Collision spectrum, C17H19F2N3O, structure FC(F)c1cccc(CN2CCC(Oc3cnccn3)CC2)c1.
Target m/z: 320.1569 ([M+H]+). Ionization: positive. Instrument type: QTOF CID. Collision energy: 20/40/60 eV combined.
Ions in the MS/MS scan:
320.158:100[C17H20F2N3O+] 141.052:80[C8H7F2+] 91.055:11 101.039:7 224.125:7[C13H16F2N+] 170.079:5[C9H10F2N+] 121.046:3 82.066:2[C5H8N+]
